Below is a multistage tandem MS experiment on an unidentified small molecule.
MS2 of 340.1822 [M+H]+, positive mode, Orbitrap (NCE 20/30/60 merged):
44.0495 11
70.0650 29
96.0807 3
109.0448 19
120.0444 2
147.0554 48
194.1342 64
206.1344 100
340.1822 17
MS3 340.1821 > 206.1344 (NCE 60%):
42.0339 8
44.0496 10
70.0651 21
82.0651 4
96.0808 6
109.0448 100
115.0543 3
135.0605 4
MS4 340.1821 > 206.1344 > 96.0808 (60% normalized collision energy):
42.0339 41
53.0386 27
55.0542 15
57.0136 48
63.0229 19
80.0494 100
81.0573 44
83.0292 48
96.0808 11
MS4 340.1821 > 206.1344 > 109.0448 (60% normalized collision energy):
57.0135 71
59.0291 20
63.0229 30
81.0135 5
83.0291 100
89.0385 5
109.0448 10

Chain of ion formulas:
C20H23FN3O+ -(C7H6N2O)-> C13H17FN+ -(C7H7F)-> C6H10N+
C20H23FN3O+ -(C7H6N2O)-> C13H17FN+ -(C6H11N)-> C7H6F+
1. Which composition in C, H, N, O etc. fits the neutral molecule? C20H22FN3O
2. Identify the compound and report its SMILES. Oc1ccc2nc(CN3CCC(Cc4ccccc4F)CC3)[nH]c2c1
